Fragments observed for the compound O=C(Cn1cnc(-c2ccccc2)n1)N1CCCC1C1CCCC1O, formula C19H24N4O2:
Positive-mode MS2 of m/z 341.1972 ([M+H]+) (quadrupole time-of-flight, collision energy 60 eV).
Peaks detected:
**Large** 77.0393 [C6H5+],79.0547 [C6H7+],91.0551 [C7H7+],93.0705 [C7H9+],104.0497 [C7H6N+],110.0971 [C7H12N+],138.1286 [C9H16N+],146.0715 [C8H8N3+]
**Medium** 70.0660 [C4H8N+],80.0501 [C5H6N+],81.0704 [C6H9+],84.0814 [C5H10N+],96.0819 [C6H10N+],100.0768 [C5H10NO+],108.0813 [C7H10N+],109.1034 [C8H13+],119.0606,131.0603,150.1273 [C10H16N+],168.1402 [C10H18NO+]
